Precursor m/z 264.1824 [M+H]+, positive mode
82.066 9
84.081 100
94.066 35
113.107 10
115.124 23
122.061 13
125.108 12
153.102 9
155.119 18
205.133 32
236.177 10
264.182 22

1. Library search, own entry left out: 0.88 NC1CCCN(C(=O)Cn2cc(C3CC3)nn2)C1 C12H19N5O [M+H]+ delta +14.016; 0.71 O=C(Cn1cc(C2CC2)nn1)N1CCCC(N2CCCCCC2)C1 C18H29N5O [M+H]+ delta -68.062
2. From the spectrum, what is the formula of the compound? C13H21N5O
3. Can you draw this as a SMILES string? CNC1CCCN(C(=O)Cn2cc(C3CC3)nn2)C1
4. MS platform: Bruker timsTOF Pro 2
5. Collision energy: 20/40/60 eV combined
6. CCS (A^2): 247.7
